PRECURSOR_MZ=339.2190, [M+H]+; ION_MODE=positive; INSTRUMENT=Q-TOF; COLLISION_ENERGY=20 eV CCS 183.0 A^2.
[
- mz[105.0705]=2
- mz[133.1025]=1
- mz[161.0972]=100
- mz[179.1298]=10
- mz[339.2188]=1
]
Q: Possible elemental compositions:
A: C19H31ClN2O (-2.3 ppm), C20H26N4O (+3.1 ppm), C20H34S2 (+4.5 ppm), C19H30O5 (+7.1 ppm), C17H32F2O2S (+7.7 ppm); 23 CHNOPSFCl formulas within 10 ppm
Q: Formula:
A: C20H26N4O
Q: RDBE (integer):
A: 10
Q: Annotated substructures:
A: secondary amine, benzene ring, piperidine, pyrimidine
Q: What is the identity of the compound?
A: N-(7-methyl-2,3,4,5-tetrahydro-1-benzoxepin-5-yl)-1-(pyrimidin-2-yl)piperidin-4-amine
Q: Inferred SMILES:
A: Cc1ccc2c(c1)C(NC1CCN(c3ncccn3)CC1)CCCO2
